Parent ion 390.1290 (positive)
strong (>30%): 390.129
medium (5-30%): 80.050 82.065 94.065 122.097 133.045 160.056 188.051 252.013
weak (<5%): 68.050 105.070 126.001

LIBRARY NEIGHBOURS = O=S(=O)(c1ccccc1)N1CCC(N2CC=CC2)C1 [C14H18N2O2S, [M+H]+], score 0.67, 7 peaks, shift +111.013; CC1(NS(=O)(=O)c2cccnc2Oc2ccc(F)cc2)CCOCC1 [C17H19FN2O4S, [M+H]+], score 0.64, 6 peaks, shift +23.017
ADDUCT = [M+H]+
FORMULA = C19H20FN3O3S
FRAGMENTS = 252.013 C11H7FNO3S+; 188.051 C11H7FNO+; 160.056 C10H7FN+; 126.001 C5H4NOS+; 122.097 C8H12N+; 94.065 C6H8N+; 82.065 C5H8N+; 80.050 C5H6N+
SMILES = O=S(=O)(NC12CC3CCC(N3)C1C2)c1cccnc1Oc1ccc(F)cc1
INSTRUMENT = Bruker timsTOF Pro 2
COLLISION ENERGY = 20/40/60 eV combined
CCS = 193.0
